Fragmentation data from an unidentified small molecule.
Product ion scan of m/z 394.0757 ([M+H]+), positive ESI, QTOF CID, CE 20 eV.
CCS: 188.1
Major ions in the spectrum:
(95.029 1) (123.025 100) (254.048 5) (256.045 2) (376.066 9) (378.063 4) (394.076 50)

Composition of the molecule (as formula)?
C21H13ClFN3O2
Putative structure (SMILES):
O=C(Nc1ccc(Cl)cc1-c1nc2ccccc2nc1O)c1ccc(F)cc1
Name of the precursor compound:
N-[4-chloro-2-(3-hydroxyquinoxalin-2-yl)phenyl]-4-fluorobenzamide
